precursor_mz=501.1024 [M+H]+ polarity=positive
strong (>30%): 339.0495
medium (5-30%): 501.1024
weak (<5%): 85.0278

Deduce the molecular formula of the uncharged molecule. C24H20O12. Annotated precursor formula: C24H21O12+. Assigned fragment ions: 339.0495 C18H11O7+. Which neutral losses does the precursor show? C6H10O5 (an anhydrohexose) to 339.0495. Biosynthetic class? Shikimates and Phenylpropanoids > Coumarins. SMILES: O=c1ccc2ccc(Oc3cc4cc(O)c(OC5OC(CO)C(O)C(O)C5O)cc4oc3=O)cc2o1. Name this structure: demethyldaphnoretin-7-O-glucoside. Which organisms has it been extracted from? Daphne oleoides. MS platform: Orbitrap ID-X. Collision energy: NCE 15%.
